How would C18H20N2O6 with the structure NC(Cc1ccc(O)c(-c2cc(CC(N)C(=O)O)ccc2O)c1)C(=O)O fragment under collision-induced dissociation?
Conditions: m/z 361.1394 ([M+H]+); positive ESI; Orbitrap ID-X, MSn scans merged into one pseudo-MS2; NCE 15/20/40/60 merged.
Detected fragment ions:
105.0698,391 | 191.0856,267 | 194.0727,208 <C14H10O+> | 207.0807,456 | 209.0963,316 |
235.0757,490 <C16H11O2+> | 237.0912,284 <C16H13O2+> | 254.1177,308 <C16H16NO2+> | 269.1286,245 <C16H17N2O2+> | 283.0968,300 <C17H15O4+> |
315.1341,986 <C17H19N2O4+> | 361.1388,1000 <C18H21N2O6+>
